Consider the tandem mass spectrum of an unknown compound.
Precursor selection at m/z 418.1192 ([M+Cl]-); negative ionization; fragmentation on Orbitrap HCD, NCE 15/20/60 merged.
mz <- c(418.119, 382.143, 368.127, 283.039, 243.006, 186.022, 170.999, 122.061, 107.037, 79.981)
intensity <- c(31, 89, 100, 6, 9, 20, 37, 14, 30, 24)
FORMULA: C17H25N3O5S
GROUPS: amide; methoxy; tertiary amine; sulfonamide; benzene ring; pyrrolidine
NAME: Veralipride
SMILES: C=CCN1CCCC1CNC(=O)c1cc(S(N)(=O)=O)cc(OC)c1OC
